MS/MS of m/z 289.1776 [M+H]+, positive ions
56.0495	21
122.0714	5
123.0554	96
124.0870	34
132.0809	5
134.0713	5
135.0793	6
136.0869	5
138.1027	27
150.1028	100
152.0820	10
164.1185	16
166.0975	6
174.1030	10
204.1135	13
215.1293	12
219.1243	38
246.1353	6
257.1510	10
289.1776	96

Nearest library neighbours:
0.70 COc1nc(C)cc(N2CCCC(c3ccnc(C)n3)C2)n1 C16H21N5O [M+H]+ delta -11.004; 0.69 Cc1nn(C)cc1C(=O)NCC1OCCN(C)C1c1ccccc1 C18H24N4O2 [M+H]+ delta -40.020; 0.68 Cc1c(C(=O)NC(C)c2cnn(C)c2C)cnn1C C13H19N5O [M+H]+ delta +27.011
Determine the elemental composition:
C14H20N6O
Exercise: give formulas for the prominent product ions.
150.1028 C8H12N3+, 138.1027 C7H12N3+, 124.0870 C6H10N3+, 123.0554 C6H7N2O+, 56.0495 C3H6N+
Structure, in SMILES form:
COc1nc(C)cc(N2CCC(c3nncn3C)CC2)n1
Instrument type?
Orbitrap ID-X
Collision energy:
NCE 45%
